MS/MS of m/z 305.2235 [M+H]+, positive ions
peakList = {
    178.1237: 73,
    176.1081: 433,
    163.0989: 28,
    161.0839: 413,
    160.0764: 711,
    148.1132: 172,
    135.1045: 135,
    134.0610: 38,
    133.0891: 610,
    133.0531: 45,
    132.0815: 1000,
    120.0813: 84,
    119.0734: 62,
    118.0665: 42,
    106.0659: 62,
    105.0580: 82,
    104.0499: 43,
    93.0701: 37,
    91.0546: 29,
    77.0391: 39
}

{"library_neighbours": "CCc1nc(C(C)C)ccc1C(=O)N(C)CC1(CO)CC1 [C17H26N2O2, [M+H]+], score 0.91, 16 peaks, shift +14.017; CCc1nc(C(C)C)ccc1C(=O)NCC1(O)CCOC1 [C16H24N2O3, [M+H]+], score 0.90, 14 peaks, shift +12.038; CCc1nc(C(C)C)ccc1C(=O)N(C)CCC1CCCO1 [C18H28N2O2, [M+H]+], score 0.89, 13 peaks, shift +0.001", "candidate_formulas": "C15H29FN2O3 (0.0 ppm), C16H33O3P (-1.7 ppm), C18H28N2O2 (+3.8 ppm), C11H25FN8O (+8.8 ppm); 10 CHNOPSFCl formulas within 10 ppm", "formula": "C18H28N2O2", "smiles": "CCc1nc(C(C)C)ccc1C(=O)N1CCCC(C)(O)CC1", "instrument": "Bruker timsTOF Pro 2", "collision_energy": "60 eV", "ccs": "178.1"}
